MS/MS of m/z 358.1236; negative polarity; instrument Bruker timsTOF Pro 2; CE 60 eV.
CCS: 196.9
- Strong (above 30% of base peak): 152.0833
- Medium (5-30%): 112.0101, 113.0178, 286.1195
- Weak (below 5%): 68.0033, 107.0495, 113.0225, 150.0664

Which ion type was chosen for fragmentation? [M-H]-. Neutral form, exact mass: 359.1304. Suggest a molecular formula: C18H21N3O3S. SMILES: Cc1csc(NC(=O)C2CCN(C(=O)C3CC3c3ccco3)CC2)n1.
